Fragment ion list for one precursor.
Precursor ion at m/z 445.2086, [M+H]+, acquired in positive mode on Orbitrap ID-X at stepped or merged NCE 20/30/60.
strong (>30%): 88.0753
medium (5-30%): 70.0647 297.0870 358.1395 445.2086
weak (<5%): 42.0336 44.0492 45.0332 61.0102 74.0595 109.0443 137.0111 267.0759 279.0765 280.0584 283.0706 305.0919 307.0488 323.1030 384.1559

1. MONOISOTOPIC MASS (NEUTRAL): 444.2009
2. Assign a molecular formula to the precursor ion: C22H29N4O6+
3. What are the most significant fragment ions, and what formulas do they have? 358.1395 C18H20N3O5+, 88.0753 C4H10NO+, 70.0647 C4H8N+
4. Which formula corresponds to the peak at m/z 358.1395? C18H20N3O5+
5. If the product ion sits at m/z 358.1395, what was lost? C4H9NO
6. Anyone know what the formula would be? C22H28N4O6
7. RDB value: 11
8. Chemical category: Benzenoids > Anthracenes > Anthraquinones
9. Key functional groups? ketone, phenol, alcohol, secondary amine, aniline nitrogen, benzene ring
10. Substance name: mitoxantrone
11. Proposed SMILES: O=C1c2c(O)ccc(O)c2C(=O)c2c(NCCNCCO)ccc(NCCNCCO)c21
